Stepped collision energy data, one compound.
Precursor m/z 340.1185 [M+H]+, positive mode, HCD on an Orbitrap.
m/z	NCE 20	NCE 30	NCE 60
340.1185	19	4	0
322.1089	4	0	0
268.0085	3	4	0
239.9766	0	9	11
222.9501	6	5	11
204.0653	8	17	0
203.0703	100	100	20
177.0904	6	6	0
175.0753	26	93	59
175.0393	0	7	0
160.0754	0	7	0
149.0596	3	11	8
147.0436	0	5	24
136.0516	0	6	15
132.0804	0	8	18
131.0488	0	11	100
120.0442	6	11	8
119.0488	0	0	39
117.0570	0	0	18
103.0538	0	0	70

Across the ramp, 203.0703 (C12H11O3+) is the base peak at the low end and 131.0488 (C9H7O+) at the high end.
1. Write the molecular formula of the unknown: C19H17NO5
2. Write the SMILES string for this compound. c1cc(NC(=O)C2CC2c2ccc3c(c2)OCCO3)ccc1C(=O)O
